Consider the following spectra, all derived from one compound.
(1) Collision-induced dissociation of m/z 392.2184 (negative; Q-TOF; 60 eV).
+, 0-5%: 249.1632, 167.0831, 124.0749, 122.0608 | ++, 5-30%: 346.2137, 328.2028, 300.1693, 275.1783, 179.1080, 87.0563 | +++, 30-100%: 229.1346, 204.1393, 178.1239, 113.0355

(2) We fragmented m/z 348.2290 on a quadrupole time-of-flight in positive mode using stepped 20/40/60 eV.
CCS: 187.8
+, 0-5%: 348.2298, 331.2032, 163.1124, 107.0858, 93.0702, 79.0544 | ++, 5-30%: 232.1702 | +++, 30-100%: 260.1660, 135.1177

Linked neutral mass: 347.2202 from 392.2184 as [M+HCOO]-; 347.2217 from 348.2290 as [M+H]+
Provide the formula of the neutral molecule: C19H29N3O3. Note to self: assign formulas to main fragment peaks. from the [M+HCOO]- precursor, 346.2137 C19H28N3O3-; 229.1346 C14H17N2O-; 204.1393 C13H18NO-; 178.1239 C11H16NO-; 113.0355 C4H5N2O2-. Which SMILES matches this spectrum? CC(NC(=O)C1CCCN1C(=O)C12CC3CC(CC(C3)C1)C2)C(N)=O.
